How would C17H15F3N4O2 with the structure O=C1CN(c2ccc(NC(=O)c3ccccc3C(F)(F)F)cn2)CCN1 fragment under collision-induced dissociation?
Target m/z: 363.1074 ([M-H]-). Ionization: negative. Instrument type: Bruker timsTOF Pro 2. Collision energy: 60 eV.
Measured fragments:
| Peak m/z | Intensity | ion |
| ---: | ---: | ---: |
| 105.0341 | 5 | C7H5O- |
| 125.0206 | 3 | C7H3F2- |
| 145.0272 | 100 | C7H4F3- |
| 148.0514 | 10 | C7H6N3O- |
CCS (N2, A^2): 186.8
